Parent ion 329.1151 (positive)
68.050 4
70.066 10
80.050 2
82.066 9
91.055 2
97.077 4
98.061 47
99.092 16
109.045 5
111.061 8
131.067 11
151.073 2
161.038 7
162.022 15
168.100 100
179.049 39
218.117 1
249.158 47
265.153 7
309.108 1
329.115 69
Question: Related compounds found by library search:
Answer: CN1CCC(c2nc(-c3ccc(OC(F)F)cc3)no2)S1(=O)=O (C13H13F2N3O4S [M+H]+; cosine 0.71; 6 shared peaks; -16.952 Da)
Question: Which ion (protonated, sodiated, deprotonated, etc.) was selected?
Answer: [M+H]+
Question: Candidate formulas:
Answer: C10H14ClFN10 (+0.8 ppm), C20H15F3O (+1.0 ppm), C14H17FN2O6 (+2.3 ppm), C12H19F3N2O3S (+3.0 ppm), C17H22ClFOS (+4.4 ppm); 68 CHNOPSFCl formulas within 10 ppm
Question: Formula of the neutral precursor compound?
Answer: C12H19F3N2O3S
Question: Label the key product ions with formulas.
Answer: 249.158 C12H20F3N2+; 179.049 C5H11N2O3S+; 168.100 C7H13F3N+; 162.022 C5H8NO3S+; 131.067 C7H9F2+; 98.061 C5H8NO+; 82.066 C5H8N+; 70.066 C4H8N+
Question: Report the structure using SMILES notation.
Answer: CN1CCC(C(=O)NC2(C(F)(F)F)CCCCC2)S1(=O)=O
Question: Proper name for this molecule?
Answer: 2-methyl-1,1-dioxo-N-[1-(trifluoromethyl)cyclohexyl]-1lambda6,2-thiazolidine-5-carboxamide
Question: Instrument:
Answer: Bruker timsTOF Pro 2
Question: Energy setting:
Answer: stepped 20/40/60 eV
Question: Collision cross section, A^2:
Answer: 167.5
